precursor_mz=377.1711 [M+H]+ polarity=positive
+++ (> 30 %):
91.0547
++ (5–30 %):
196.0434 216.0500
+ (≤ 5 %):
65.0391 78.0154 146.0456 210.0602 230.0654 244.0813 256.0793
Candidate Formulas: C18H19F3N6 (+4.0 ppm), C19H25ClN4O2 (-7.4 ppm), C15H28N4O3S2 (+9.4 ppm); 98 CHNOPSFCl formulas within 10 ppm
Formula: C18H19F3N6
Fragments: 216.0500 C7H5F3N5+, 196.0434 C7H4F2N5+, 91.0547 C7H7+, 65.0391 C5H5+
Name: 6-(4-benzyl-1,4-diazepan-1-yl)-2-(trifluoromethyl)-9H-purine
Smiles: FC(F)(F)c1nc(N2CCCN(Cc3ccccc3)CC2)c2nc[nH]c2n1
Instrument: Bruker timsTOF Pro 2
Collision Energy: 60 eV
Ccs: 178.0
